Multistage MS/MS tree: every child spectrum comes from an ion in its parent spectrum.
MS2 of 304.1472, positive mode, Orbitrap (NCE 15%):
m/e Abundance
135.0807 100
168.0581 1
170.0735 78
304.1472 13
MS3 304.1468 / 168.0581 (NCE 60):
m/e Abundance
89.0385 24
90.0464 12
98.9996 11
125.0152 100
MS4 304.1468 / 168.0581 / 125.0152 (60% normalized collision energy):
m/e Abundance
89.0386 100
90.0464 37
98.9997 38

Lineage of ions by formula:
C18H23ClNO+, minus C9H12O gives C9H11ClN+, minus C2H5N gives C7H6Cl+
Q: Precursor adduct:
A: [M+H]+
Q: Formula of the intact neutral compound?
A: C18H22ClNO
Q: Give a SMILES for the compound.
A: COc1cccc(C(C)NCCCc2ccccc2Cl)c1
Q: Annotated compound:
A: Tecalcet
